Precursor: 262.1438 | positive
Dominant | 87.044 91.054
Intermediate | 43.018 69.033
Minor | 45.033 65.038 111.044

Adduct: [M+H]+
Formula: C15H19NO3
Precursor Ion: C15H20NO3+
Rdbe: 7
Groups: amide; benzene ring
Smiles: CC1(C2(C(=O)NCc3ccccc3)CC2)OCCO1
Instrument: Orbitrap ID-X
Collision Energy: 60% (normalized)
